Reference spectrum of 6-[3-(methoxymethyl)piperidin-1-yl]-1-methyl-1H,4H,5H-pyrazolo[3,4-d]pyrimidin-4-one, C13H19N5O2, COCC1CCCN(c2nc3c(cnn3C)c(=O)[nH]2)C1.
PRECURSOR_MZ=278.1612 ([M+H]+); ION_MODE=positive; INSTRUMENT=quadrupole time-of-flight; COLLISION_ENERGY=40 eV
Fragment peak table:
m/z (Th) | I(rel) | annotation
---: | ---: | ---:
278.1619 | 96 | C13H20N5O2+
248.1149 | 8 | C11H14N5O2+
246.1360 | 22 | C12H16N5O+
235.1557 | 6 | 
232.1193 | 6 | C11H14N5O+
218.1049 | 26 | C10H12N5O+
204.0893 | 8 | C9H10N5O+
192.0893 | 65 | C8H10N5O+
190.0740 | 10 | C8H8N5O+
178.0738 | 37 | C7H8N5O+
149.0468 | 100 | C6H5N4O+
135.0675 | 8 | 
124.0515 | 62 | 
107.0248 | 7 | 
98.0971 | 13 | C6H12N+
96.0816 | 20 | C6H10N+
CCS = 163.8
